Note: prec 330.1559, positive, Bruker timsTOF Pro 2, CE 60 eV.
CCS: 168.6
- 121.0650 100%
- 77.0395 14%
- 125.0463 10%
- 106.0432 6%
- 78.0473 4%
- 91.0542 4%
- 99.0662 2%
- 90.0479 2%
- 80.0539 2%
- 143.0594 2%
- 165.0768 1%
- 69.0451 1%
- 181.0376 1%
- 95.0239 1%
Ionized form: [M+H]+. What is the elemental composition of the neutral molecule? C16H19N5O3. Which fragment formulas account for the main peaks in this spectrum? 125.0463 C4H5N4O+, 121.0650 C8H9O+, 106.0432 C7H6O+, 91.0542 C7H7+, 78.0473 C6H6+, 77.0395 C6H5+. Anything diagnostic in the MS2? 121.0650 = methoxybenzyl, 91.0542 = benzyl/tropylium, 77.0395 = phenyl. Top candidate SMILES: COc1ccc(CN2CC(C(=O)Nc3nncn3C)CC2=O)cc1. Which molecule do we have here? 1-[(4-methoxyphenyl)methyl]-N-(4-methyl-4H-1,2,4-triazol-3-yl)-5-oxopyrrolidine-3-carboxamide.
